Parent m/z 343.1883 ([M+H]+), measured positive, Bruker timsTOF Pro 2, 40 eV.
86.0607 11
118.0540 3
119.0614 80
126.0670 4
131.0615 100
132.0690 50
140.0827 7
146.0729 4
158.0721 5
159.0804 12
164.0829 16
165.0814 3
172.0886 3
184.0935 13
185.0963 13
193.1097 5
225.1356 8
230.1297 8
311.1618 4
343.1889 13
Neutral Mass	342.1804
Formula	C17H22N6O2
Smiles	CCn1c(C2CC(OC)CN2Cc2cccc3nccn23)n[nH]c1=O
